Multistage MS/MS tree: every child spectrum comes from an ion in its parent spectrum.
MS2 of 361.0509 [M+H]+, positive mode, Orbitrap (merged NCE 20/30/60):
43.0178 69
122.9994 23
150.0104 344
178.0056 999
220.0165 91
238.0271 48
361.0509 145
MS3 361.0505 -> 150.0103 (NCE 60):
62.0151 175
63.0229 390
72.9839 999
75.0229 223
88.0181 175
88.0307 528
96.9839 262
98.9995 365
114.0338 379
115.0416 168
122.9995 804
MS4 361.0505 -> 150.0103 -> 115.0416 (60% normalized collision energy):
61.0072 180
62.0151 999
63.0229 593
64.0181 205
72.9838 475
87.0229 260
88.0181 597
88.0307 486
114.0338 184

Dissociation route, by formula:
C18H15Cl2N2O2+ -(C10H10ClNO2)-> C8H5ClN+ -(Cl)-> C8H5N+
Based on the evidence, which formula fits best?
C18H14Cl2N2O2
Write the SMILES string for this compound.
Cc1onc(-c2ccccc2Cl)c1C(=O)N(C)c1ccc(Cl)cc1
Molecule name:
TGR5 Receptor Agonist
